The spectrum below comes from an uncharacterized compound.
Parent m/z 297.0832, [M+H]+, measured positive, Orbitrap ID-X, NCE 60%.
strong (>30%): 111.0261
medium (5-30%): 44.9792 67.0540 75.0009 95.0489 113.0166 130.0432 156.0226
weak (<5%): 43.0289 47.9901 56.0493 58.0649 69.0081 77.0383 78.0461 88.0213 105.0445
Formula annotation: C12H16N4OS2. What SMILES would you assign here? CCc1nnc(NC(=O)N(C)C(C)c2cccs2)s1. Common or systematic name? 3-(5-ethyl-1,3,4-thiadiazol-2-yl)-1-methyl-1-[1-(thiophen-2-yl)ethyl]urea.
